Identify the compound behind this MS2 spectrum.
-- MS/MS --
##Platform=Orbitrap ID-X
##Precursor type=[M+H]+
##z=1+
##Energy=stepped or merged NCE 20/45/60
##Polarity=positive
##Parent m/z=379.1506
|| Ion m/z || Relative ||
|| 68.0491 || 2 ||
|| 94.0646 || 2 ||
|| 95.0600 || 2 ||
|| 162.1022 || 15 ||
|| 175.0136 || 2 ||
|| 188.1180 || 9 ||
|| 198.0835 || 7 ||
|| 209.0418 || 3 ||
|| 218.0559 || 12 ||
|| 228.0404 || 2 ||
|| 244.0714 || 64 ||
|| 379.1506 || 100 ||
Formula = C17H20F2N6S
Name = 4-[4-(2-cyclopropylpyrimidin-4-yl)piperazin-1-yl]-6-(difluoromethyl)-2-(methylsulfanyl)pyrimidine
Smiles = CSc1nc(C(F)F)cc(N2CCN(c3ccnc(C4CC4)n3)CC2)n1
